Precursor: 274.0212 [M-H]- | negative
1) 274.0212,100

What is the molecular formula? C10H13NO4S2. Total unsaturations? 5. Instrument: Orbitrap ID-X. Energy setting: 20% (normalized).
